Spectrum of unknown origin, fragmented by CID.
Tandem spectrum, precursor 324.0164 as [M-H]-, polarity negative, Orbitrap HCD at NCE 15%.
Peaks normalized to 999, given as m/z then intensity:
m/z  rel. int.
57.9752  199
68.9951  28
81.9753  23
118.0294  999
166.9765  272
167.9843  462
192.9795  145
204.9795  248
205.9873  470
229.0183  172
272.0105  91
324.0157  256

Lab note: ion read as [M-H]-, so M = 324.0164 + 1.0073 = 325.0237 Da.
formula_candidates=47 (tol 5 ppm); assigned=C12H6F3N5OS; error=-2.6 ppm; rdbe=11
Explained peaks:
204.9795 C5F3N4S-, loss of C7H5NO
192.9795 C4F3N4S-, loss of C8H5NO
118.0294 C7H4NO-, loss of C5HF3N4S
Proposed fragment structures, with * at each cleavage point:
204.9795 *Cc1nn2c(C(F)(F)F)nnc2s1
192.9795 *c1nn2c(C(F)(F)F)nnc2s1
118.0294 *c1noc2ccccc12
All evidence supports C12H6F3N5OS with the connectivity FC(F)(F)c1nnc2sc(Cc3noc4ccccc34)nn12.
